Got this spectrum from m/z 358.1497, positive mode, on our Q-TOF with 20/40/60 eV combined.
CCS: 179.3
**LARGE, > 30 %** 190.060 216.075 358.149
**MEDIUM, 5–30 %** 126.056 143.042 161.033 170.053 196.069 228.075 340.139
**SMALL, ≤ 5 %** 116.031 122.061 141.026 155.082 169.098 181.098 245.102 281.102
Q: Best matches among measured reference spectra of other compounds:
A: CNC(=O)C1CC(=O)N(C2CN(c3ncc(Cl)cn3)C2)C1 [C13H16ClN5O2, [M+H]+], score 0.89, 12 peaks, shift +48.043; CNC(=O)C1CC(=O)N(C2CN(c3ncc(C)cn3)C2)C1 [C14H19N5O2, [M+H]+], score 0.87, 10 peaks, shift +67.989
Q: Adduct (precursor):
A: [M+H]+
Q: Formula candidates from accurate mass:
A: C17H27NO3S2 (-2.3 ppm), C15H18F3N5O2 (+3.3 ppm), C14H29Cl2N3OS (+4.4 ppm), C18H25F2NS2 (+7.8 ppm), C12H27N3O5S2 (+9.0 ppm); 63 CHNOPSFCl formulas within 10 ppm
Q: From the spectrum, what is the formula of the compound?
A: C15H18F3N5O2
Q: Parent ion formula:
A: C15H19F3N5O2+
Q: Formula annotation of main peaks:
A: 228.075 C10H9F3N3+; 216.075 C9H9F3N3+; 190.060 C7H7F3N3+; 161.033 C6H4F3N2+; 126.056 C6H8NO2+
Q: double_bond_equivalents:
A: 8
Q: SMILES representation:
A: CNC(=O)C1CC(=O)N(C2CN(c3nc(C)cc(C(F)(F)F)n3)C2)C1
